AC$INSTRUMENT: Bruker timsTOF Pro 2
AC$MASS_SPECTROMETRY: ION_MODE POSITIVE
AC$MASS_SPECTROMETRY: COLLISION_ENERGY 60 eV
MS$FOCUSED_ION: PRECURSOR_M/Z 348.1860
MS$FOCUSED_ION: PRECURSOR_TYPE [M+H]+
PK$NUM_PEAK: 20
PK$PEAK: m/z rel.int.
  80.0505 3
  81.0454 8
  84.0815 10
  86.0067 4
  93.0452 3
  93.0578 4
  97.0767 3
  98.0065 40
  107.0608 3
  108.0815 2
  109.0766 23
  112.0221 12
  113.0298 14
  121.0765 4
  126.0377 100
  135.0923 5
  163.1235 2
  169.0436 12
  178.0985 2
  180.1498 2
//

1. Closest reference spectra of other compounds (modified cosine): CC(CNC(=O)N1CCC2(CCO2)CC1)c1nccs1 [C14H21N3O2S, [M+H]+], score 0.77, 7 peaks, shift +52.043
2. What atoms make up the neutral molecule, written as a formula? C17H25N5OS
3. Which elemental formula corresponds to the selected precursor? C17H26N5OS+
4. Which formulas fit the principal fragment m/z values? 126.0377 C6H8NS+, 113.0298 C5H7NS+, 112.0221 C5H6NS+, 109.0766 C6H9N2+, 98.0065 C4H4NS+
5. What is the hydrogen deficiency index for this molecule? 8
6. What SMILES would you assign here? CCn1cc(C2CCN(C(=O)NCC(C)c3nccs3)CC2)cn1
